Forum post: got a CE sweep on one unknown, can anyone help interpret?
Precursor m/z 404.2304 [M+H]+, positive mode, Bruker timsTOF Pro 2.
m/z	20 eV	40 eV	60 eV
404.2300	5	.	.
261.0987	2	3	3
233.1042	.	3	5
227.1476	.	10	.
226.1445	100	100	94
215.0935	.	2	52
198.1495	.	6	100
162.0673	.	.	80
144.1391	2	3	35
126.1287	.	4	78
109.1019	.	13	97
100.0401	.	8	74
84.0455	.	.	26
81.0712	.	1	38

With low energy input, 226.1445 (C12H20NO3+) is the prominent product ion; with high energy input, 198.1495 (C11H20NO2+) is.
Fragments	226.1445 C12H20NO3+; 215.0935 C11H11N4O+; 198.1495 C11H20NO2+; 162.0673 C8H8N3O+; 144.1391 C8H18NO+; 126.1287 C8H16N+; 109.1019 C8H13+; 100.0401 C4H6NO2+
Formula	C20H29N5O4
Smiles	CCCC1(CO)CCN(C(=O)CCC(=O)Nc2ccc3c(n2)n(C)c(=O)n3C)C1
